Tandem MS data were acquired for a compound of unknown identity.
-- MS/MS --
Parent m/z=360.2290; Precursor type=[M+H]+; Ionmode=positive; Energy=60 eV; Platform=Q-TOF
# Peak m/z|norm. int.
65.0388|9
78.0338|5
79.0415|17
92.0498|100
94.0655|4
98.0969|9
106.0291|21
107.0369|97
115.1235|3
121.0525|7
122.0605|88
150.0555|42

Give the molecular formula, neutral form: C20H29N3O3
Inferred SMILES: COc1cncc(C(=O)N2CC(NC(=O)C3CC(C)C3)C(C)(C)C2)c1C
